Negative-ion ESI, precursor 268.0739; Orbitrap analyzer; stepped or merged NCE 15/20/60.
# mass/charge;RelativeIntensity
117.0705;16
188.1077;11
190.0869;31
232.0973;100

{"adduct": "[M+Cl]-", "formula": "C13H15NO3", "neutral_losses": "ClH (hydrogen chloride) to 232.0973", "rdbe": "7", "class": "Organoheterocyclic compounds > Tetrahydroisoquinolines", "smiles": "CC(=O)N1CCc2ccccc2C1CC(=O)O"}
